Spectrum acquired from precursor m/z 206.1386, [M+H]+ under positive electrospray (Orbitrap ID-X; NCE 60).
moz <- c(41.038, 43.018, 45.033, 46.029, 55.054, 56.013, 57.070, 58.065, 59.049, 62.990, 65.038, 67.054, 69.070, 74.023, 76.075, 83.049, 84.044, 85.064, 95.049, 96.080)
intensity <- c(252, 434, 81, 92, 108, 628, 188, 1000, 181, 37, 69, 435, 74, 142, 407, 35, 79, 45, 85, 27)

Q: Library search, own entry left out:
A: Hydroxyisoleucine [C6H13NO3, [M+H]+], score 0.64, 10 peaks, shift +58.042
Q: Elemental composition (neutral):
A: C9H19NO4
Q: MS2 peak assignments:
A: 67.054 C5H7+, 58.065 C3H8N+, 56.013 C2H2NO+
Q: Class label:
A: Fatty Acyls / Fatty amides
Q: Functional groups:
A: amide, alcohol
Q: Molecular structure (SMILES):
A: CC(C)(CO)C(O)C(=O)NCCCO
